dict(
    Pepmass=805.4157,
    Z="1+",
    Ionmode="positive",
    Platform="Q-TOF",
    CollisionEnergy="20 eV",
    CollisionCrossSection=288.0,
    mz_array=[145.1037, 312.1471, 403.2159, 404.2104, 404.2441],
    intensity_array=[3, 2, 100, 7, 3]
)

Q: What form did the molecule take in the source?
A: [2M+H]+
Q: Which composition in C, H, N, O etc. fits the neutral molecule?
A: C24H26N4O2
Q: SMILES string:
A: Cc1ccccc1C1(C(=O)N2CCN(C(=O)c3ccc4[nH]cnc4c3)CC2)CCC1
